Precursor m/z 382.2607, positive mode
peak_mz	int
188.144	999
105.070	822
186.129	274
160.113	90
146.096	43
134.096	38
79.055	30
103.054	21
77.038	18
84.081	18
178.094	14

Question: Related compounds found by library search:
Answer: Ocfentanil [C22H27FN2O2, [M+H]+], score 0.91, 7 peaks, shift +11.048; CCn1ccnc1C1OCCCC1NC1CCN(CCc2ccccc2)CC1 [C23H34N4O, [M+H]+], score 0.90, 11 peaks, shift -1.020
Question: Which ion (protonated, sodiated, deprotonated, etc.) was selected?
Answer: [M+H]+
Question: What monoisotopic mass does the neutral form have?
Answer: 381.2529
Question: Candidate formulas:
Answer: C22H31N5O (+1.5 ppm), C18H36FNO6 (+2.0 ppm), C22H39NS2 (+2.7 ppm), C14H35N7O3S (+3.2 ppm), C19H37F2NO2S (+5.6 ppm); 23 CHNOPSFCl formulas within 10 ppm
Question: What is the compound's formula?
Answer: C22H31N5O
Question: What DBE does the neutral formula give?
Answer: 10
Question: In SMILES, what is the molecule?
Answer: c1ccccc1CCN1CCC(NC2CCC(=O)NC2c2cnn(C)c2)CC1
Question: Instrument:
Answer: Bruker timsTOF Pro 2
Question: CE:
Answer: 40 eV
Question: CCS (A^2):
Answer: 193.4
